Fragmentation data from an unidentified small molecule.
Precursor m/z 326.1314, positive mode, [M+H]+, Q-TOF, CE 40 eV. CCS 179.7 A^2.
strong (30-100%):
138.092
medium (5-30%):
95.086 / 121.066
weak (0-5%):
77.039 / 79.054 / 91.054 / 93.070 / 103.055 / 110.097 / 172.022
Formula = C15H17F2N3O3
Groups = amide, lactam, pyridine
Smiles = O=C1CC2(NC(=O)c3ccc(OC(F)F)nc3)CCCCC2N1
Name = rac-N-[(3aR,7aS)-2-oxo-octahydro-1H-indol-3a-yl]-6-(difluoromethoxy)pyridine-3-carboxamide
